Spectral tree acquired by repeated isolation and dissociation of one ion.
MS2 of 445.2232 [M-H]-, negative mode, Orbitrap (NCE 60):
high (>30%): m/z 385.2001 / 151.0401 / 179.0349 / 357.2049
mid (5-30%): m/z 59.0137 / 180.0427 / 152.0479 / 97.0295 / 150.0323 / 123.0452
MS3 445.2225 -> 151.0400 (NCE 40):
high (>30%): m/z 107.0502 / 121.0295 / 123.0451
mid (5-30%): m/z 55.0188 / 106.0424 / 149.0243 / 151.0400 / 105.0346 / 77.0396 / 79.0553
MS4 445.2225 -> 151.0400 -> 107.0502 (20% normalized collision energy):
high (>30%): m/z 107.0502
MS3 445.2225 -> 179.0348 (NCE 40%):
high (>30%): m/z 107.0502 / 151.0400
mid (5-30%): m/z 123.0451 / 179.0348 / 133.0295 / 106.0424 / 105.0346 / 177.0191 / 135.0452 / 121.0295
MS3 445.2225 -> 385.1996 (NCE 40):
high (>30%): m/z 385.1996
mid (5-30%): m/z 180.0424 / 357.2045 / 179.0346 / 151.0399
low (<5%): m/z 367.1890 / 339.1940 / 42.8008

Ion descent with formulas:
C25H33O7- -(C17H26O4)-> C8H7O3- -(CO2)-> C7H7O-
C25H33O7- -(C16H26O3)-> C9H7O4-
C25H33O7- -(C2H4O2)-> C23H29O5-
1. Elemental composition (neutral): C25H34O7
2. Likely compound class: Organoheterocyclic compounds > Benzofurans
3. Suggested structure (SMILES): CC(=O)OC1C(O)CC2(C)C(CCC(C)C23Cc2c(O)cc(CO)c(C=O)c2O3)C1(C)C
4. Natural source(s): Stachybotrys chartarum
